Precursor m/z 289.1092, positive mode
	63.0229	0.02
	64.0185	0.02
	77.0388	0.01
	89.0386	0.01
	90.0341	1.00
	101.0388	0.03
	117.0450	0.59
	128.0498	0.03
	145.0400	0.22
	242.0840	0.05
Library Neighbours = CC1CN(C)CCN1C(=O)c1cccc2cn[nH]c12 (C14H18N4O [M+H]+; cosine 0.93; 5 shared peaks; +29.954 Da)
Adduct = [M+H]+
Candidate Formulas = C17H12N4O (+2.8 ppm), C13H17FO6 (+3.5 ppm), C7H18FN4O5P (+7.1 ppm), C14H16N4OS (-8.9 ppm); 39 CHNOPSFCl formulas within 10 ppm
Formula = C17H12N4O
Rdbe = 14
Groups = amide; benzene ring; pyridine; pyrazole
Smiles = O=C(Nc1cccc2cccnc12)c1cccc2cn[nH]c12
Instrument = Bruker timsTOF Pro 2
Collision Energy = 60 eV
Ccs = 161.8
